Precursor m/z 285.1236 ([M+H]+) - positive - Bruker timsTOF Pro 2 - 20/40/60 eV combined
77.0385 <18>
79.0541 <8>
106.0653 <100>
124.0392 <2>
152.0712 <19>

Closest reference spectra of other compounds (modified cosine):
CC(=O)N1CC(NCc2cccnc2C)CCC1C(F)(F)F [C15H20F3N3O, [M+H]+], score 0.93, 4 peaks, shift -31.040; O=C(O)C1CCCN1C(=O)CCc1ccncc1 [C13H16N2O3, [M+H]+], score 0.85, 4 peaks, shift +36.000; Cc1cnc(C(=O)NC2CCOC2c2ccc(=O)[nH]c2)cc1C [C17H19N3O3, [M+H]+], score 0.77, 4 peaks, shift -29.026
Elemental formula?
C16H16N2O3
Product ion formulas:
152.0712 C8H10NO2+; 106.0653 C7H8N+; 79.0541 C6H7+; 77.0385 C6H5+
What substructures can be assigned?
amide, aniline nitrogen, benzene ring
Structural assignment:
O=C(CNc1ccccc1)Nc1cccc2c1OCCO2
Library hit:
N-(2,3-dihydro-1,4-benzodioxin-5-yl)-2-(phenylamino)acetamide
